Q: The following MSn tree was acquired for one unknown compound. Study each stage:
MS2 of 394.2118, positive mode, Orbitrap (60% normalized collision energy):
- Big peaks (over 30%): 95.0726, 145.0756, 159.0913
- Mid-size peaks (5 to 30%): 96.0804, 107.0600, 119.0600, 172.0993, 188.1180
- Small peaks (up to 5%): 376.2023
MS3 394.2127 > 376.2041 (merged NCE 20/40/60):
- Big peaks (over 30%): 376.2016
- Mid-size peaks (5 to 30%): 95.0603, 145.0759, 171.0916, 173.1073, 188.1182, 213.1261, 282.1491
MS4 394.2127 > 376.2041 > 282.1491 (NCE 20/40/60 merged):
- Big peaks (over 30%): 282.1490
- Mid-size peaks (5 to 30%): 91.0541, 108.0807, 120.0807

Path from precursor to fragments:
C23H28N3O3+ -(H2O)-> C23H26N3O2+ -(C5H6N2)-> C18H20NO2+
ADDUCT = [M+H]+
FORMULA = C23H27N3O3
SMILES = CC1(C)Cc2cccc(OCC(=O)N3CCC4CN(c5ccccn5)CC43)c2O1
